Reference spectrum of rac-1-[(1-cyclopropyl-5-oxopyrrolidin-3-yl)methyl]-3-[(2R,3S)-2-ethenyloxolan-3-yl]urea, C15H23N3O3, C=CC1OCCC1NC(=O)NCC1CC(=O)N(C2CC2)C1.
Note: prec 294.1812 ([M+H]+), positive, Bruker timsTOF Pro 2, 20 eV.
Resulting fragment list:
| m/z | rel. int. |
|---|---|
| 294.1814 | 100 |
| 276.1719 | 2 |
| 198.1235 | 3 |
| 181.0973 | 97 |
| 155.1181 | 91 |
| 140.0711 | 3 |
| 138.0916 | 3 |
| 122.0605 | 8 |
| 114.0915 | 100 |
| 97.0652 | 19 |
| 96.0812 | 19 |
| 84.0815 | 11 |
| 79.0543 | 3 |
| 72.0813 | 33 |
